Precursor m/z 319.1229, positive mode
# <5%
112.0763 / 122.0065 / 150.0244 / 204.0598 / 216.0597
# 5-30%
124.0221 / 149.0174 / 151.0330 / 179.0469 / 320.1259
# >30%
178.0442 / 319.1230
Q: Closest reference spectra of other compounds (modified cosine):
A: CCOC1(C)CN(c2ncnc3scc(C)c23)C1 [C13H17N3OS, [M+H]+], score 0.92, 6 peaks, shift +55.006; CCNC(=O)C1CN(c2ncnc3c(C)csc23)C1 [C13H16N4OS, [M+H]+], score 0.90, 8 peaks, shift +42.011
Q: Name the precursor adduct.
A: [M+H]+
Q: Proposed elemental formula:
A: C15H18N4O2S
Q: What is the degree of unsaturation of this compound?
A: 9
Q: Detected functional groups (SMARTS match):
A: amide; morpholine; thiophene; pyrimidine
Q: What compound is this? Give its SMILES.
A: CC(=O)N1CCOC2(C1)CN(c1ncnc3c(C)csc13)C2
Q: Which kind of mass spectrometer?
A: Bruker timsTOF Pro 2
Q: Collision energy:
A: stepped 20/40/60 eV
Q: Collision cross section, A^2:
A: 173.1
